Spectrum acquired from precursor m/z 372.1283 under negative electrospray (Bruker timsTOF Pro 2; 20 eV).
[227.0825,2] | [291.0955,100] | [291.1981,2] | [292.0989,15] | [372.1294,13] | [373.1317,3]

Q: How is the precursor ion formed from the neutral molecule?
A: [M-H]-
Q: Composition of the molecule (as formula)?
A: C18H17F2N5O2
Q: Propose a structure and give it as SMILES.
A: O=C(c1cccc(OCC(F)F)n1)N(Cc1ccccc1)Cc1c[nH]nn1
Q: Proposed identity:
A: N-benzyl-6-(2,2-difluoroethoxy)-N-[(1H-1,2,3-triazol-4-yl)methyl]pyridine-2-carboxamide
